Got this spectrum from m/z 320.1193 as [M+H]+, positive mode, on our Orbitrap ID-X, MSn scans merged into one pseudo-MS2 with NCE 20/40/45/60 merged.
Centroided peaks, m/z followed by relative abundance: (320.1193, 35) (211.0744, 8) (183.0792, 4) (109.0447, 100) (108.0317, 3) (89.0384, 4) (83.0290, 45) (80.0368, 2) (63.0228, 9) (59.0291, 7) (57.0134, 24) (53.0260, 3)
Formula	C19H14FN3O
Smiles	O=c1c2cc(-c3ccccc3)nn2ccn1Cc1ccccc1F
